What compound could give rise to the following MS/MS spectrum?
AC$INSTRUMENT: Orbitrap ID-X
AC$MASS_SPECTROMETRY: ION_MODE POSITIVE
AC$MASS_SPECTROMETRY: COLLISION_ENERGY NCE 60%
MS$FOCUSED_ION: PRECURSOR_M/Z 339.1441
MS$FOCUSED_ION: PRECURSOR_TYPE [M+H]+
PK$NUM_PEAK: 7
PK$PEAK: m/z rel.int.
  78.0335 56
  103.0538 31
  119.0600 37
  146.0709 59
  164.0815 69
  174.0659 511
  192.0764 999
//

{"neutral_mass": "338.1379", "formula": "C18H18N4O3", "smiles": "Cc1cc(C)n2ncc(C(=O)NCC(C(=O)O)c3ccccc3)c2n1"}
